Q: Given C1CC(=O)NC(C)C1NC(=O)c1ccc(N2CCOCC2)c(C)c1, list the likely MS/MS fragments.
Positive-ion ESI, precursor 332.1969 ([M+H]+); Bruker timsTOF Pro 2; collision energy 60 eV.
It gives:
- m (5-30%): 77.039, 79.055, 103.055, 115.055, 119.073, 120.081, 131.073, 134.096, 146.097, 176.108
- s (above 30% of base peak): 91.055, 105.070, 117.058, 130.066, 132.081, 160.076, 204.102
CCS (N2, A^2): 192.2
